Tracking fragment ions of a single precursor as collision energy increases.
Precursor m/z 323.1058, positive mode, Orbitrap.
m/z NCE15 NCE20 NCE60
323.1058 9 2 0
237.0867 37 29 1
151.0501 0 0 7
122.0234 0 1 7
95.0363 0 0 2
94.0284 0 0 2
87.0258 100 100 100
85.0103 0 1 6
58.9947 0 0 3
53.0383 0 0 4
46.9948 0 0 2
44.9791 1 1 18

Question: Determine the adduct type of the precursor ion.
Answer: [M+H]+
Question: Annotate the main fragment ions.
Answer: 237.0867 C11H13N2O4+; 87.0258 C4H7S+; 44.9791 CHS+
Question: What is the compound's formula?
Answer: C15H18N2O4S
Question: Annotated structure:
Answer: COC(=O)C1CN(C(=O)c2ccnc(OC3CCSC3)c2)C1
